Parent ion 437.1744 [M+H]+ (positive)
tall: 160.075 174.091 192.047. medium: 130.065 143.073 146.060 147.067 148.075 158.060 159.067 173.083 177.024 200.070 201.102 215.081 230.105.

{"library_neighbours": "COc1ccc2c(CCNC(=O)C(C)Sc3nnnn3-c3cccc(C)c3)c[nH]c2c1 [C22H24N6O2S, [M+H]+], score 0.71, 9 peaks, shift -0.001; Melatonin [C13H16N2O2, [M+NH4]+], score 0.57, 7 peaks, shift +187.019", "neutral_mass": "436.1681", "candidate_formulas": "C16H27Cl2FN8O (+0.5 ppm), C14H28N8O4S2 (-0.8 ppm), C14H25F5N6O2S (-2.0 ppm), C22H24N6O2S (-2.3 ppm); 103 CHNOPSFCl formulas within 5 ppm", "formula": "C22H24N6O2S", "diagnostic_ions": "130.065 = indolylmethyl (quinolinium)", "class": "Organoheterocyclic compounds > Azoles > Tetrazoles", "smiles": "CCc1ccccc1-n1nnnc1SCC(=O)NCCc1c[nH]c2cc(OC)ccc12", "instrument": "Orbitrap ID-X", "collision_energy": "NCE 60%"}
